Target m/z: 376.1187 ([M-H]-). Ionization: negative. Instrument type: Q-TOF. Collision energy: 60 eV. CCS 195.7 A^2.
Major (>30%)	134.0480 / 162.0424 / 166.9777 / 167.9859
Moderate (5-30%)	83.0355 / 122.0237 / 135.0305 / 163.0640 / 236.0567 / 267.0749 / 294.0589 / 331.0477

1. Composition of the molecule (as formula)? C17H20ClN5O3
2. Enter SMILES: CCOc1c(Cl)cc(CNc2cc(COC)nc3ncnn23)cc1OC
